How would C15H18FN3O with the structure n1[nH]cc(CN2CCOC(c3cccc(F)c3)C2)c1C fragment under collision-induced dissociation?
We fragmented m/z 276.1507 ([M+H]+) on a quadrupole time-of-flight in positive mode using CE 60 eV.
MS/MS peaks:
136.057 (22, C8H7FN+), 135.047 (21, C8H6FN+), 109.045 (100, C7H6F+), 103.055 (20, C8H7+), 101.039 (33, C8H5+), 95.061 (999, C5H7N2+), 91.054 (47, C7H7+), 77.039 (20, C6H5+), 68.050 (151, C4H6N+), 66.035 (72)
CCS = 167.5
